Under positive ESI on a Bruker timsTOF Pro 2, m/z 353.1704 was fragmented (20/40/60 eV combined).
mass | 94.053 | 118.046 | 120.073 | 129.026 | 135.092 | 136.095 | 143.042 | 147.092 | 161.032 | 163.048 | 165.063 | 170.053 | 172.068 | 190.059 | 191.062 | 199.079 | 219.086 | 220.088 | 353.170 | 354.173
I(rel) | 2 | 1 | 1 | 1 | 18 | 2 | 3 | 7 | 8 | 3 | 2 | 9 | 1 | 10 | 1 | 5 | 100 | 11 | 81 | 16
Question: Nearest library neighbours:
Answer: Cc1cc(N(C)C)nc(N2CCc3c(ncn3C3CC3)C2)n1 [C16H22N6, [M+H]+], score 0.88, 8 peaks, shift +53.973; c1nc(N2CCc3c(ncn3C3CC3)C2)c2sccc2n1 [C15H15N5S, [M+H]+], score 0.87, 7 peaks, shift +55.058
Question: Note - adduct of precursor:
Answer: [M+H]+
Question: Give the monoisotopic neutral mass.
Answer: 352.1623
Question: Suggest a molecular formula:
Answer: C16H19F3N6
Question: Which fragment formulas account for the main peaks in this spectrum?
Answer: 219.086 C8H10F3N4+; 190.059 C7H7F3N3+; 170.053 C7H6F2N3+; 161.032 C6H4F3N2+; 135.092 C8H11N2+
Question: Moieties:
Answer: imidazole, pyrimidine, trifluoromethyl
Question: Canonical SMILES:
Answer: C(F)(F)(F)c1cc(N(C)C)nc(N2CCc3c(ncn3C3CC3)C2)n1
